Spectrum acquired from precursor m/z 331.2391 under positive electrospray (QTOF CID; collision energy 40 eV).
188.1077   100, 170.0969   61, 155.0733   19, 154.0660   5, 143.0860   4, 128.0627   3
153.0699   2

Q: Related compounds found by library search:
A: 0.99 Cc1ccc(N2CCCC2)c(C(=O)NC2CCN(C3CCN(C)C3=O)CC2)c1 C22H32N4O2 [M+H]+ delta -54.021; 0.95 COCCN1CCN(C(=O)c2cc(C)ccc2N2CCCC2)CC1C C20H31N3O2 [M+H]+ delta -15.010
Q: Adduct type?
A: [M+H]+
Q: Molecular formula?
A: C20H30N2O2
Q: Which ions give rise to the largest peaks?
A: 188.1077 C12H14NO+, 170.0969 C12H12N+, 155.0733 C11H9N+, 154.0660 C11H8N+, 143.0860 C11H11+
Q: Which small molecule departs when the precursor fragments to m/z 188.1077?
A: C8H17NO
Q: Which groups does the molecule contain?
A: amide, methoxy, aniline nitrogen, benzene ring, piperidine, pyrrolidine
Q: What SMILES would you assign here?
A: COC1CCN(C(=O)c2cc(C)ccc2N2CCCC2)CC1(C)C
